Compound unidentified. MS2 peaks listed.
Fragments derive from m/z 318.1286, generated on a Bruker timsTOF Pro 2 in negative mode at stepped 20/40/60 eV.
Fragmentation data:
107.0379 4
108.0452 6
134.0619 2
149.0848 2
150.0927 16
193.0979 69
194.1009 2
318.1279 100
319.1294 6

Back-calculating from [M-H]-, 318.1286 + 1.0073 yields a neutral mass of 319.1359 Da.
40 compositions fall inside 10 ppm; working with C16H21N3O2S (+1.3 ppm; RDBE 8).
Annotated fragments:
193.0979 C10H13N2O2-, loss of C6H7NS
150.0927 C9H12NO-, loss of C7H8N2OS
108.0452 C6H6NO-, loss of C10H14N2OS
107.0379 C6H5NO-, loss of C10H15N2OS
The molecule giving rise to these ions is Cc1ncc(C(C)NC(=O)c2cc(O)nc(CC(C)C)c2)s1 (C16H21N3O2S).
Alternative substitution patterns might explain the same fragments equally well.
